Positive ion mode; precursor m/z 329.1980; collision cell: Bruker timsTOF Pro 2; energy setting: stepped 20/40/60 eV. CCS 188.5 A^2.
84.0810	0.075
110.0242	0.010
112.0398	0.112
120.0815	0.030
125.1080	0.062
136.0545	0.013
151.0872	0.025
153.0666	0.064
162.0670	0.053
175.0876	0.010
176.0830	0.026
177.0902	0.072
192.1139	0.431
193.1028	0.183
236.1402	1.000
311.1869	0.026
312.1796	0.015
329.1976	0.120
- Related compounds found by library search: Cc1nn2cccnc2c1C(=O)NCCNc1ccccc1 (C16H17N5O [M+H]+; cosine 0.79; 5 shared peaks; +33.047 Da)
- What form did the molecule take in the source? [M+H]+
- Formulas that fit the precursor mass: C18H24N4O2 (+2.4 ppm), C12H26F2N4O4 (-4.5 ppm), C11H29N4O5P (+9.6 ppm); 30 CHNOPSFCl formulas within 10 ppm
- Which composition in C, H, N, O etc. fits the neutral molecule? C18H24N4O2
- Precursor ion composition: C18H25N4O2+
- Annotate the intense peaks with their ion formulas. 236.1402 C12H18N3O2+, 192.1139 C10H14N3O+, 162.0670 C8H8N3O+, 125.1080 C7H13N2+, 120.0815 C8H10N+
- What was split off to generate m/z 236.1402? C6H7N
- Molecular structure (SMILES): Cc1nc(C(C)(C)C)[nH]c(=O)c1C(=O)NCCNc1ccccc1
- Assigned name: 2-tert-butyl-4-methyl-6-oxo-N-[2-(phenylamino)ethyl]-1,6-dihydropyrimidine-5-carboxamide
